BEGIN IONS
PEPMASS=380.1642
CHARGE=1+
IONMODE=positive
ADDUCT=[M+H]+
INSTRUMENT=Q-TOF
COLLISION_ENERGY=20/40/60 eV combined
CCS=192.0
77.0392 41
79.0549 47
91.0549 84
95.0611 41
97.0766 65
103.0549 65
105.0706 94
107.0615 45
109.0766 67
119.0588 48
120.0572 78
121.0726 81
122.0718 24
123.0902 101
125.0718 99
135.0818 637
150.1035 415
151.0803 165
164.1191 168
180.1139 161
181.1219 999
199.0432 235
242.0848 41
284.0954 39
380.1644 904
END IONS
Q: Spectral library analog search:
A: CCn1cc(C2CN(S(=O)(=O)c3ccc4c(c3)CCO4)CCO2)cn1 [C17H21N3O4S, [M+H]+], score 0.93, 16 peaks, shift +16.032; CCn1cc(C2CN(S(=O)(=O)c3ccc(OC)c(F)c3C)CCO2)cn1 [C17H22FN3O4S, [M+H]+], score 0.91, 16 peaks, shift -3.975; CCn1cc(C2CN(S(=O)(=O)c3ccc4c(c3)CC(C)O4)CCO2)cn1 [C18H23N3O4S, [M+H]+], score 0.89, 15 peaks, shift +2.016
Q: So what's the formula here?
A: C18H25N3O4S
Q: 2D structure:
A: CCn1cc(C2CN(S(=O)(=O)c3cc(C)c(OC)cc3C)CCO2)cn1
Q: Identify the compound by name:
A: 2-(1-ethyl-1H-pyrazol-4-yl)-4-(4-methoxy-2,5-dimethylbenzenesulfonyl)morpholine
